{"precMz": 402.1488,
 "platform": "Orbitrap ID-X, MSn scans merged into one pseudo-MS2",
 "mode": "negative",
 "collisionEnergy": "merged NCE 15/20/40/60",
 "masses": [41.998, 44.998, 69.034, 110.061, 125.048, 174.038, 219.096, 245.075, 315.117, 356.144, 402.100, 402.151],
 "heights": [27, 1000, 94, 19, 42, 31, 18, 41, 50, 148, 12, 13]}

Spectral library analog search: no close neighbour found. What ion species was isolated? [M+HCOO]-. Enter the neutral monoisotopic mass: 357.1511. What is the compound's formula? C19H23N3O2S. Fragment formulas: 356.144 C19H22N3O2S-, 315.117 C17H19N2O2S-, 245.075 C13H13N2OS-, 174.038 C10H8NS-, 125.048 C6H7NO2-. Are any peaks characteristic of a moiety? 41.998 = cyanate. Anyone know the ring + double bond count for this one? 10. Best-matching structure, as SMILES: s1cc(C(CNC(=O)Cc2c(C)noc2C)N(C)C)c2ccccc12.
